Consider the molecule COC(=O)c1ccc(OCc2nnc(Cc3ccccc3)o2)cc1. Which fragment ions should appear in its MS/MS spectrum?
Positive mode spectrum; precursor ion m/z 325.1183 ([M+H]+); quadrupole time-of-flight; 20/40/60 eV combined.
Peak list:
90.047,0.05 [C7H6+]
91.055,1.00 [C7H7+]
103.054,0.05
115.054,0.17
117.070,0.18
118.042,0.14 [C8H6O+]
121.029,0.09 [C7H5O2+]
173.071,0.06 [C10H9N2O+]
174.079,0.76 [C10H10N2O+]
293.093,0.50 [C17H13N2O3+]
325.119,0.26 [C18H17N2O4+]
Ion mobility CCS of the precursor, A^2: 183.9
